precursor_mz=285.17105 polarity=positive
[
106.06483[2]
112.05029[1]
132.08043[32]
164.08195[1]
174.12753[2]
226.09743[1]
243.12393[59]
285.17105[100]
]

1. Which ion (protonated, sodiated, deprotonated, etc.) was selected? [M+H]+
2. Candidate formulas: C16H20N4O (+0.2 ppm), C16H28S2 (+1.9 ppm), C8H24N6O3S (+2.5 ppm), C11H20F4N4 (+4.8 ppm); 8 CHNOPSFCl formulas within 5 ppm
3. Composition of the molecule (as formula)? C16H20N4O
4. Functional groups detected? pyridine; pyrrolidine
5. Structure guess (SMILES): CC(C)Oc1nccnc1N1CCCC1c1cccnc1
6. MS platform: Orbitrap ID-X
7. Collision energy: 20% (normalized)
